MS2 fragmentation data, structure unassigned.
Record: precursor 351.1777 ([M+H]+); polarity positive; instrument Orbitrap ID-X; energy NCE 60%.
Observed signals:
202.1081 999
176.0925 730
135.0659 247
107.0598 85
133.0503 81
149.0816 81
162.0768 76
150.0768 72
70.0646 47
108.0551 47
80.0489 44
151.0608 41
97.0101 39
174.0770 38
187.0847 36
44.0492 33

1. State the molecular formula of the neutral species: C16H18N10
2. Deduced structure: Cc1nnc2ccc(N3CCN(c4ncnc5c4ncn5C)CC3)nn12
